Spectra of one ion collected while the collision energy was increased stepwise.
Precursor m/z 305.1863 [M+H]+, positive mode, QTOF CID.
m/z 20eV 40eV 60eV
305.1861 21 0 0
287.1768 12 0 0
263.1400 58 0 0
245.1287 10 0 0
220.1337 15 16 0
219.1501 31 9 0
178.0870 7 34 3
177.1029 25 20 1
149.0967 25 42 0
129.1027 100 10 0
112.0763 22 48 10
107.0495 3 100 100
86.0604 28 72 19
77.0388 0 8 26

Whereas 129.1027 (C6H13N2O+) is the most intense fragment under gentle conditions, 107.0495 (C7H7O+) prevails under harsh ones.
{"formula": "C17H24N2O3", "smiles": "CC(C)Oc1cccc(CC(=O)N2CCNC(=O)CC2C)c1"}
